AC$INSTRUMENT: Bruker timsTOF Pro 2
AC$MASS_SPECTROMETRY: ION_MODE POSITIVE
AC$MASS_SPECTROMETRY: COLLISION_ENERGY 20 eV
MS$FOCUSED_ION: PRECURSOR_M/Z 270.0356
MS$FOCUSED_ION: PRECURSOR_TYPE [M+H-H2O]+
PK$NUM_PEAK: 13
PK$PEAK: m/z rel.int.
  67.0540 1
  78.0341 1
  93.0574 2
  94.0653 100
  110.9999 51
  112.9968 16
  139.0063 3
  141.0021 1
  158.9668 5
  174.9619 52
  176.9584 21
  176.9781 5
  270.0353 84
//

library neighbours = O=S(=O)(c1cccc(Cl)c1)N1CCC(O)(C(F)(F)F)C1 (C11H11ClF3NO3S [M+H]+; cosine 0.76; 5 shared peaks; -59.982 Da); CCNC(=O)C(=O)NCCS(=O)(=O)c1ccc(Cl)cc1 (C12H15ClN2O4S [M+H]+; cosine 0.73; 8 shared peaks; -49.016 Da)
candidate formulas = C10H8ClF2N5O (+1.2 ppm), C12H14ClNO3S (+2.1 ppm), C12H8F3NO4 (-5.8 ppm); 47 CHNOPSFCl formulas within 10 ppm
formula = C12H14ClNO3S
name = 5-(3-chlorobenzenesulfonyl)-5-azaspiro[2.4]heptan-7-ol
smiles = O=S(=O)(c1cccc(Cl)c1)N1CC(O)C2(CC2)C1
